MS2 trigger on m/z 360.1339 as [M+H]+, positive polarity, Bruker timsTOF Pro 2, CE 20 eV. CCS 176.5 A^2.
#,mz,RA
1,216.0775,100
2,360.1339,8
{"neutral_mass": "359.1270", "candidate_formulas": "C21H17N3O3 (-1.0 ppm), C15H23Cl2N5O (-3.7 ppm), C15H28Cl2FNOS (+3.8 ppm), C15H22ClN3O5 (+5.1 ppm); 82 CHNOPSFCl formulas within 10 ppm", "formula": "C21H17N3O3", "smiles": "O=C(NCCOc1ccc2ccccc2c1)c1n[nH]c(=O)c2ccccc12"}
